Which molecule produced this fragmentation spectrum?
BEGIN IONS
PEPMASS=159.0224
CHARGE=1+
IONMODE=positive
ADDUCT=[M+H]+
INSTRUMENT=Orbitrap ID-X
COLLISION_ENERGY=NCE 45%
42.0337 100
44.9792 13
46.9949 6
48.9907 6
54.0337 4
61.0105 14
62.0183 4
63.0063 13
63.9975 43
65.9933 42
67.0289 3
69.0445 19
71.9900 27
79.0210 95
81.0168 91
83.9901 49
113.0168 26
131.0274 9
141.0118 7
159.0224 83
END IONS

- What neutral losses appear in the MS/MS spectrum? CO (carbon monoxide) to 131.0274; CH2O2 (formic acid (or H2O + CO)) to 113.0168
- What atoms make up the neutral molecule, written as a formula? C5H6N2O2S
- Structure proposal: CNc1nc(C(=O)O)cs1
